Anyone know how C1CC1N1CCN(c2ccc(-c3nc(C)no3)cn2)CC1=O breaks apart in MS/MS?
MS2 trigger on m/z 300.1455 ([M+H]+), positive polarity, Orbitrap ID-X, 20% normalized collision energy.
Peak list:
84.0807 = 9 [C5H10N+]
96.0807 = 7 [C6H10N+]
203.0929 = 100 [C10H11N4O+]
217.0723 = 3 [C10H9N4O2+]
229.1085 = 5 [C12H13N4O+]
272.1510 = 55 [C14H18N5O+]
300.1459 = 19 [C15H18N5O2+]
